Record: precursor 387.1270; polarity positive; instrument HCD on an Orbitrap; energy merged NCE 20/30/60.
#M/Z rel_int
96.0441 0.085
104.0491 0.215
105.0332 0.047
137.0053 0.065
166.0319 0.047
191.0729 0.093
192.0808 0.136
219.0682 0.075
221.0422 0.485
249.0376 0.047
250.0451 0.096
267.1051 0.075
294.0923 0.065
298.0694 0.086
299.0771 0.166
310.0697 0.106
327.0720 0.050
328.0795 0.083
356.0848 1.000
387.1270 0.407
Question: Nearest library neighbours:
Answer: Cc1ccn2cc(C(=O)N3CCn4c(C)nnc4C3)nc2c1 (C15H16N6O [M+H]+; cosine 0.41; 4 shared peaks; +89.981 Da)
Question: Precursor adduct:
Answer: [M+H]+
Question: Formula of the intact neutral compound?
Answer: C22H18N4OS
Question: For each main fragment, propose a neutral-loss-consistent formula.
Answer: 356.0848 C21H14N3OS+; 166.0319 C8H8NOS+; 137.0053 C7H5OS+; 105.0332 C7H5O+; 104.0491 C7H6N+
Question: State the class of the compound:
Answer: Aryl thioethers
Question: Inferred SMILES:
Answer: c1ccnc(C=Cc2n[nH]c3cc(Sc4ccccc4C(=O)NC)ccc23)c1
Question: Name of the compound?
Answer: Axitinib
